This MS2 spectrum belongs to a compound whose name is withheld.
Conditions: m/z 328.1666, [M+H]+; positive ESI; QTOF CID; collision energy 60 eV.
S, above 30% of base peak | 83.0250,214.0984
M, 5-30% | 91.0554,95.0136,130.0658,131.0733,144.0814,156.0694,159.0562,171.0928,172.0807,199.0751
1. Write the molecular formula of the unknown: C18H21N3O3
2. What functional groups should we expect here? ester, amide, benzene ring, pyrazole
3. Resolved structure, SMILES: CCOC(=O)C1(C(=O)Nc2cc(-c3ccccc3C)nn2C)CC1
